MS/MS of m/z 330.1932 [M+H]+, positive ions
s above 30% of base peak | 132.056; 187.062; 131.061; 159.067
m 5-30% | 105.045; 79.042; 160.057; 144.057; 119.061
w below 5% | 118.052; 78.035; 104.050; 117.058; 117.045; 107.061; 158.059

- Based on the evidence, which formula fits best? C17H23N5O2
- What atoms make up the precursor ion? C17H24N5O2+
- Which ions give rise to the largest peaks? 187.062 C9H7N4O+, 159.067 C8H7N4+, 144.057 C8H6N3+, 79.042 C5H5N+
- Substructures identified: methoxy, urea, pyridine, piperidine, pyrazole
- Resolved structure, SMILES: n1cc(NC(=O)N2CCC(OC)C(C)(C)C2)cn1-c1ccncc1
- Which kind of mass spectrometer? Bruker timsTOF Pro 2
- Collision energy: 60 eV
- Collision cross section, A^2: 191.3
